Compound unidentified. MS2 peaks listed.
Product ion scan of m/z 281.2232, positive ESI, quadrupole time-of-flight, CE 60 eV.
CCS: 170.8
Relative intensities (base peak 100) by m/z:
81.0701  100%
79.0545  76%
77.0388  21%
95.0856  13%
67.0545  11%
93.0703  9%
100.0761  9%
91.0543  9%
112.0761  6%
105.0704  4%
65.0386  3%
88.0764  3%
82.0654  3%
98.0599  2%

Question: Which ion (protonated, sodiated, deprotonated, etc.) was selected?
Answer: [M+H]+
Question: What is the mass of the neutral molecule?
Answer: 280.2151
Question: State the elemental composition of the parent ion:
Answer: C16H29N2O2+
Question: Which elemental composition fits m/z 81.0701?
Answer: C6H9+
Question: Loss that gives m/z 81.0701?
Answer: C10H20N2O2
Question: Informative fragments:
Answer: 100.0761 = methylene-morpholinium
Question: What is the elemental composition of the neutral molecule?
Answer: C16H28N2O2
Question: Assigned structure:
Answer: CC(=O)NCC1CN(CC2C(C)=CCCC2C)CCO1
